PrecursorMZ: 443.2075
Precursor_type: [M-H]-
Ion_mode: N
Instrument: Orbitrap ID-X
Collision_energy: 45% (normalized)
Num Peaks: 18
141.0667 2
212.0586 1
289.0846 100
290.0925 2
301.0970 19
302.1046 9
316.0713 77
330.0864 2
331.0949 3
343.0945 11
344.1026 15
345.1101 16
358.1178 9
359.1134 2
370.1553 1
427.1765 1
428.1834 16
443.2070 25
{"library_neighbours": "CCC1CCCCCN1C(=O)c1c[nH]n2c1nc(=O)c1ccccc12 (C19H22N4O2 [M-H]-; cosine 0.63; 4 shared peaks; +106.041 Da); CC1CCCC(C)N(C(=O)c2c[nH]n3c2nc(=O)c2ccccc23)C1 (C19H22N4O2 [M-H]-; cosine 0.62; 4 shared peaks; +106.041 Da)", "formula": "C26H28N4O3", "neutral_losses": "CH3 (a methyl radical) to 428.1834", "class": "Organic acids and derivatives > Carboxylic acids and derivatives > Amino acids, peptides, and analogues", "smiles": "COc1ccc2[nH]cc(C=C3C(=O)Nc4ccc(NC(=O)CCN5CCCCC5)cc43)c2c1"}
